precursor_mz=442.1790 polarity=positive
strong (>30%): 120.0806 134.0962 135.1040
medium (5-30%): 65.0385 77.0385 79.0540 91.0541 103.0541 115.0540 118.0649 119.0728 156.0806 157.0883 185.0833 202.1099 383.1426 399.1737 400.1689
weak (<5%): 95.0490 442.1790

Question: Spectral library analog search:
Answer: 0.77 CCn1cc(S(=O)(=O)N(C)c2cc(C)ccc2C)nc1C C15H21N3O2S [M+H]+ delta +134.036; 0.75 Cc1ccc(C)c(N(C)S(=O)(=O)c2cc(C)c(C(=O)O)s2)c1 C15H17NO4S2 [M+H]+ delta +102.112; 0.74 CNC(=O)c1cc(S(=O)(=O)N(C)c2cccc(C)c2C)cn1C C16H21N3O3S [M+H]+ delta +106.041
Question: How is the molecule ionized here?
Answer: [M+H]+
Question: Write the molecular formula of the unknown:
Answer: C23H27N3O4S
Question: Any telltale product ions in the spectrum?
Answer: 77.0385 = phenyl
Question: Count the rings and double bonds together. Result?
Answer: 12
Question: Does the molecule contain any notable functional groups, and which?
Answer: amide, aniline nitrogen, sulfonamide, benzene ring
Question: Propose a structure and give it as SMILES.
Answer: CCc1noc(NC(C)=O)c1-c1ccc(C)c(S(=O)(=O)Nc2c(C)cc(C)cc2C)c1
Question: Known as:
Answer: N-(3-ETHYL-4-{4-METHYL-3-[(2,4,6-TRIMETHYLPHENYL)SULFAMOYL]PHENYL}-1,2-OXAZOL-5-YL)ACETAMIDE
Question: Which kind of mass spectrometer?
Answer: Orbitrap ID-X, MSn scans merged into one pseudo-MS2
Question: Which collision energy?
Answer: merged NCE 20/30/40/60
